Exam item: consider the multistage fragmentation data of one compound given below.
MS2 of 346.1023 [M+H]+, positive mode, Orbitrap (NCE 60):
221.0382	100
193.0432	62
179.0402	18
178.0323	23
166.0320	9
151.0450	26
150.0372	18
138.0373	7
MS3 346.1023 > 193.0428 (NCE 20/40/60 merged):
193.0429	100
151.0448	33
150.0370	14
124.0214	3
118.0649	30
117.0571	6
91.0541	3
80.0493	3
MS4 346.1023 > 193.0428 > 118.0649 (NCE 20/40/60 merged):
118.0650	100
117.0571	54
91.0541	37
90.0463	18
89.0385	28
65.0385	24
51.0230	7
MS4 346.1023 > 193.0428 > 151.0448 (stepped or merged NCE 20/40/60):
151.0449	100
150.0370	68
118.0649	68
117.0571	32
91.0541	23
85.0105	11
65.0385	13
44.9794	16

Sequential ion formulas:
C17H17FN3O2S+ -(C8H8FNO)-> C9H9N2OS+ -(CHNOS)-> C8H8N+
C17H17FN3O2S+ -(C8H8FNO)-> C9H9N2OS+ -(CNO)-> C8H9NS+
Give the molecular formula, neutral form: C17H16FN3O2S. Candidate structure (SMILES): Cc1nc(-c2ccco2)sc1CNC(=O)NCc1ccc(F)cc1.
